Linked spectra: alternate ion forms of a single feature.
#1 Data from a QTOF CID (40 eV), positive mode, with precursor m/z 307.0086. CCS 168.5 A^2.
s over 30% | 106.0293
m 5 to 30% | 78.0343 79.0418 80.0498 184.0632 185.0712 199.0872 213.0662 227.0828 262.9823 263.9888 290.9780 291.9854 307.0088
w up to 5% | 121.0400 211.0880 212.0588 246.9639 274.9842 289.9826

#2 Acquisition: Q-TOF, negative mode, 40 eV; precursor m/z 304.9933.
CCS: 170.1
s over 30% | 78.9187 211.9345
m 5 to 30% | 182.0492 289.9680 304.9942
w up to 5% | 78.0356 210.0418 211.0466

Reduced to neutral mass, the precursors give 306.0013 from 307.0086 as [M+H]+; 306.0006 from 304.9933 as [M-H]-.
Top-ranked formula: C13H11BrN2O2
Note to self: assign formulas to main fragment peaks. from the [M+H]+ precursor, 262.9823 C11H8BrN2O+, 185.0712 C11H9N2O+, 106.0293 C6H4NO+, 79.0418 C5H5N+, 78.0343 C5H4N+
Identity: N-(4-bromo-3-methoxyphenyl)pyridine-3-carboxamide
Predicted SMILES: COc1cc(NC(=O)c2cccnc2)ccc1Br
